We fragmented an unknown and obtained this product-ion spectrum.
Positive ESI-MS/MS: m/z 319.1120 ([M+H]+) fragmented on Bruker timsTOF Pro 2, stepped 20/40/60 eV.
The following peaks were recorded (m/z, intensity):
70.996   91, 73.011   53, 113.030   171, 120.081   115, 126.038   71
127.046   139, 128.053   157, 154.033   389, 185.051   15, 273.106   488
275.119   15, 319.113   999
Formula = C16H18N2O3S
Smiles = CCc1nc(C)c(C(=O)NC(Cc2ccccc2)C(=O)O)s1
